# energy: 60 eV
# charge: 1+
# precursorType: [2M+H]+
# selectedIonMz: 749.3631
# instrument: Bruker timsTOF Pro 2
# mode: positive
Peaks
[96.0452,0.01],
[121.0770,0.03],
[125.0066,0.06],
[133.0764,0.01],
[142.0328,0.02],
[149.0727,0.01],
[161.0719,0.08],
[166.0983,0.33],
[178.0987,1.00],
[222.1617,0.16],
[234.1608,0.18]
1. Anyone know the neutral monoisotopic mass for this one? 374.1776
2. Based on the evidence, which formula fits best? C19H26N4O2S
3. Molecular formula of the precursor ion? C38H53N8O4S2+
4. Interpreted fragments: 234.1608 C13H20N3O+, 222.1617 C12H20N3O+, 178.0987 C9H12N3O+, 166.0983 C8H12N3O+, 161.0719 C9H9N2O+
5. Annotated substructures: amide; lactam; thiophene; pyrazole
6. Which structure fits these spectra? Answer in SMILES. C(=O)(NCC1CC(=O)N(C(C)(C)C)C1c1cnn(C)c1)c1csc(C)c1
